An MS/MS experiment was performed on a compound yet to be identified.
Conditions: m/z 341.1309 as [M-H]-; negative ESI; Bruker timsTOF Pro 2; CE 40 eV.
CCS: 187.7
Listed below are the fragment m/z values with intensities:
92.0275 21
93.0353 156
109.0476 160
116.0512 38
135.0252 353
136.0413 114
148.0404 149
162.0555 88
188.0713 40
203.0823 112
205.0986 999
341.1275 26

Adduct [M-H]- -> M = 341.1309 + 1.0073 = 342.1382 Da
Note: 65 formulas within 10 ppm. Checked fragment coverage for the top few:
C19H19FN2O3 +0.6 ppm, 100%
C12H19FN8OS -1.4 ppm, 100%
C16H20F2N2O4 -2.7 ppm, 100%
C12H16F2N8O2 +5.1 ppm, 100%
Fragment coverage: C19H19FN2O3 equals C16H20F2N2O4. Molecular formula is C19H19FN2O3 (+0.6 ppm, RDBE 11).
Fragment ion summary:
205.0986 C11H13N2O2-, loss of C8H5FO
203.0823 C11H11N2O2-, loss of C8H7FO
188.0713 C11H10NO2-, loss of C8H8FNO
162.0555 C9H8NO2-, loss of C10H10FNO
148.0404 C8H6NO2-, loss of C11H12FNO
135.0252 C8H4FO-, loss of C11H14N2O2
109.0476 C7H6F-, loss of C12H12N2O3
Substructure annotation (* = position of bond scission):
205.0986 *N1CCN(C(=O)c2cccc(O)c2)CC1
203.0823 *N1CCN(C(=O)c2cccc(O)c2)CC1
188.0713 *CCN(CC*)C(=O)c1cccc(O)c1
135.0252 *C(=O)Cc1ccccc1F
Taken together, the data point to O=C(Cc1ccccc1F)N1CCN(C(=O)c2cccc(O)c2)CC1 (C19H19FN2O3).
